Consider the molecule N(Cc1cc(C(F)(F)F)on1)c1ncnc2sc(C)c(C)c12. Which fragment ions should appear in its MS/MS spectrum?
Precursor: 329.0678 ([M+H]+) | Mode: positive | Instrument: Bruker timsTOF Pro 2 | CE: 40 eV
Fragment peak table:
<peaks>
  [119.0606, 2]
  [131.0608, 3]
  [137.0170, 4]
  [138.0376, 2]
  [150.0169, 6] C5H3F3NO+
  [151.0310, 4]
  [152.0405, 13]
  [158.0714, 3]
  [163.0325, 11] C8H7N2S+
  [164.0402, 29] C8H8N2S+
  [178.0437, 10] C8H8N3S+
  [179.0507, 7]
  [180.0582, 4] C8H10N3S+
  [192.0593, 100] C9H10N3S+
  [219.0701, 3] C10H11N4S+
  [329.0682, 7] C13H12F3N4OS+
</peaks>
CCS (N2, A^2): 172.3
